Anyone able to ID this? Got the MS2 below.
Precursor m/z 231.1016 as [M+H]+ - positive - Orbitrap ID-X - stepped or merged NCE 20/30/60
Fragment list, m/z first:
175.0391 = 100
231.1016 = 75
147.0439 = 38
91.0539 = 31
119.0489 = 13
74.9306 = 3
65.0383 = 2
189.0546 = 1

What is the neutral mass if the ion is [M+H]+? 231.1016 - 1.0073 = 230.0943 Da.
Against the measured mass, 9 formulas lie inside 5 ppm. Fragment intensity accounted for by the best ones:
C14H14O3 +0.1 ppm, 98%
C5H16FN4O3P -0.4 ppm, 97%
C12H16F2S +1.1 ppm, 71%
Tied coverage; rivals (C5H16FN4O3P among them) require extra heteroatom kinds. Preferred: C14H14O3, +0.1 ppm, RDBE 8.
Fragment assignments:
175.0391 C10H7O3+, loss of C4H8
147.0439 C9H7O2+, loss of C5H8O
119.0489 C8H7O+, loss of C6H8O2
91.0539 C7H7+, loss of C7H8O3; benzyl/tropylium
Cleaved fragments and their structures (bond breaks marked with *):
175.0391 *Cc1c(O*)ccc2ccc(=O)oc12
147.0439 *c1ccc2ccc(=O)oc2c1*
Hit: Dihydroseselin, C14H14O3, c1cc(=O)oc2c3c(ccc12)OC(C)(C)CC3
